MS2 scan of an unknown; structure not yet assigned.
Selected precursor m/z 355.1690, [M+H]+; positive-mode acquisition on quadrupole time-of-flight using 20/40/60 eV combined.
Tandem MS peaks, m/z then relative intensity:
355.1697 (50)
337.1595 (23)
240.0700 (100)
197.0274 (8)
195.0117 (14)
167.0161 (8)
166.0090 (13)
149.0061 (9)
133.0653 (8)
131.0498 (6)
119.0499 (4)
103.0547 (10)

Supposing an [M+H]+ ion, M works out to 355.1690 - 1.0073 = 354.1617 Da.
Neutral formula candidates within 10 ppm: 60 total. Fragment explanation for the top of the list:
C15H20F2N6O2 +0.4 ppm, 85%
C17H26N2O4S +1.1 ppm, 100%
C12H27ClN6O2S +3.5 ppm, 82%
C18H19FN6O +3.6 ppm, 85%
Fragments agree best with C17H26N2O4S, which has 6 rings plus double bonds and a +1.1 ppm error.
Annotated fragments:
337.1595 C17H25N2O3S+, loss of water (H2O)
240.0700 C11H14NO3S+, loss of C6H13NO
195.0117 C9H7O3S+, loss of C8H20N2O
167.0161 C8H7O2S+, loss of C9H20N2O2
166.0090 C8H6O2S+, loss of C9H21N2O2
149.0061 C8H5OS+, loss of C9H22N2O3
103.0547 C8H7+, loss of C9H20N2O4S
Substructures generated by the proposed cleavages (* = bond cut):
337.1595 *C1CCCC1N(C)C(=O)c1cc(C)c(C)c(S(=O)(=O)N(C)C)c1
240.0700 *C(=O)c1cc(C)c(C)c(S(=O)(=O)N(C)C)c1
195.0117 *C(=O)c1cc(C)c(C)c(S(*)(=O)=O)c1
167.0161 *c1cc(C)c(C)c(S(*)(=O)=O)c1
Identity: 3-(dimethylsulfamoyl)-N-[(1R,2R)-2-hydroxycyclopentyl]-N,4,5-trimethylbenzamide, C17H26N2O4S, structure Cc1cc(C(=O)N(C)C2CCCC2O)cc(S(=O)(=O)N(C)C)c1C.
